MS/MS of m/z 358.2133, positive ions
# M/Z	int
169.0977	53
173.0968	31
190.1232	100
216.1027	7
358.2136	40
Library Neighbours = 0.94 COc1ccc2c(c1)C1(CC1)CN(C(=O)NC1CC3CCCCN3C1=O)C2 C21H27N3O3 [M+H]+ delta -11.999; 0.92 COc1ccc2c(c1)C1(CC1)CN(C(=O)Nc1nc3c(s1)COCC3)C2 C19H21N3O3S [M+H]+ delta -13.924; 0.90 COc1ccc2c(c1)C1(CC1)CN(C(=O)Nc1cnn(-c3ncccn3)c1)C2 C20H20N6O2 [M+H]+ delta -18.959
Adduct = [M+H]+
Formula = C20H27N3O3
Fragments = 216.1027 C13H14NO2+; 190.1232 C12H16NO+; 173.0968 C12H13O+; 169.0977 C8H13N2O2+
Smiles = COc1ccc2c(c1)C1(CC1)CN(C(=O)NCC1CCN(C)C(=O)C1)C2
Instrument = Bruker timsTOF Pro 2
Collision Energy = 20 eV
Ccs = 190.6
